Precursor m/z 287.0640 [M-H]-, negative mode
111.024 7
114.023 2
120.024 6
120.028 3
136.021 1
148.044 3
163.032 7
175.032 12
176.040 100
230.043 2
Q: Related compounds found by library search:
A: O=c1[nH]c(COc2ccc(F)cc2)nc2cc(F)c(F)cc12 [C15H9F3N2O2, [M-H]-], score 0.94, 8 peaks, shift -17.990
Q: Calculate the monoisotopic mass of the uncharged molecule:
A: 288.0710
Q: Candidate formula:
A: C15H10F2N2O2
Q: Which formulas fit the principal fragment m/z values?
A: 175.032 C9H4FN2O-; 163.032 C8H4FN2O-
Q: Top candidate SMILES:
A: O=c1[nH]c(COc2ccc(F)cc2)nc2cc(F)ccc12
Q: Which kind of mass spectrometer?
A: Bruker timsTOF Pro 2
Q: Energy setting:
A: 40 eV
Q: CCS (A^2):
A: 162.3
